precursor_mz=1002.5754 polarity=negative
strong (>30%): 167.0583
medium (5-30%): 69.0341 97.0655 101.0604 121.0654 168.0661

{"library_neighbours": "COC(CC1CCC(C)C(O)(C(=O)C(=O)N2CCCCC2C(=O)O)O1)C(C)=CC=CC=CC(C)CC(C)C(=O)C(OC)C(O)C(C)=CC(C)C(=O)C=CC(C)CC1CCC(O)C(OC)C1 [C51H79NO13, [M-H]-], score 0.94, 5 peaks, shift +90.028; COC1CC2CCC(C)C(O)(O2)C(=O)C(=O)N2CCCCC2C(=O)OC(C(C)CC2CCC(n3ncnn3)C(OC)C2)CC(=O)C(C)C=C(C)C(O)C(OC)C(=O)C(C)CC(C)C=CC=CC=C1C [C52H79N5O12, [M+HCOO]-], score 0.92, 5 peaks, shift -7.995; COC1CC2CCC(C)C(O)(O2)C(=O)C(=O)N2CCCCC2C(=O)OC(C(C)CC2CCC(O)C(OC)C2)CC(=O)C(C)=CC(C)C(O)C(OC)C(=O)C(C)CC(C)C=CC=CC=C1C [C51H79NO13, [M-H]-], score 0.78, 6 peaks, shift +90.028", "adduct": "[M+HCOO]-", "neutral_mass": "957.5814", "formula": "C53H83NO14", "precursor_ion": "C54H84NO16-", "class": "Macrolide lactams", "groups": "lactone, lactam, ketone, alcohol, methoxy, piperidine", "smiles": "COC1CC2CCC(C)C(O)(O2)C(=O)C(=O)N2CCCCC2C(=O)OC(C(C)CC2CCC(OCCO)C(OC)C2)CC(=O)C(C)C=C(C)C(O)C(OC)C(=O)C(C)CC(C)C=CC=CC=C1C", "name": "001, RAD", "instrument": "Orbitrap ID-X", "collision_energy": "NCE 60%"}
